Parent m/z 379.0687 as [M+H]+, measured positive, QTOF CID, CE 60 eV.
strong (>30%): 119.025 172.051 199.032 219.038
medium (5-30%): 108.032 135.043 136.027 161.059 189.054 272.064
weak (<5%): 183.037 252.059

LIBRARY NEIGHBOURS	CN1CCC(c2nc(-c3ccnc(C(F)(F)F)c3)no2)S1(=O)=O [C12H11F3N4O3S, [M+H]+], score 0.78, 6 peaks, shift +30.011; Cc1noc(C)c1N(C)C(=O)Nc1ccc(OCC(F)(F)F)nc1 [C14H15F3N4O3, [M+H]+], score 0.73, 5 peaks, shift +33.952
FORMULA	C13H13F3N4O4S
NAME	2-methyl-5-{3-[2-(2,2,2-trifluoroethoxy)pyridin-4-yl]-1,2,4-oxadiazol-5-yl}-1lambda6,2-thiazolidine-1,1-dione
SMILES	CN1CCC(c2nc(-c3ccnc(OCC(F)(F)F)c3)no2)S1(=O)=O
